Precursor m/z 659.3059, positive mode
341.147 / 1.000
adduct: [2M+Na]+
formula: C17H22N2O4
instrument: Bruker timsTOF Pro 2
collision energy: 40 eV
ccs: 264.8
